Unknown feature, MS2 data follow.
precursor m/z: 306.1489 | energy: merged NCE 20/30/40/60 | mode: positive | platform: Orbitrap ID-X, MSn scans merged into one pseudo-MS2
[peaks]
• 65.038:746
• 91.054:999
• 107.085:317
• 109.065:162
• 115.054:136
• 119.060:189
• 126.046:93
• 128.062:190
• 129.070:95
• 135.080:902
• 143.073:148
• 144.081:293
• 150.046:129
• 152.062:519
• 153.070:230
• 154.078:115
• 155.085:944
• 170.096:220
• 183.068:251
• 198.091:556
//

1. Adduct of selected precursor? [M+H]+
2. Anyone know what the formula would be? C20H19NO2
3. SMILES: Cc1ccc(OC(C)C(=O)Nc2cccc3ccccc23)cc1
4. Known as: 2-(4-methylphenoxy)-N-(1-naphthyl)propanamide
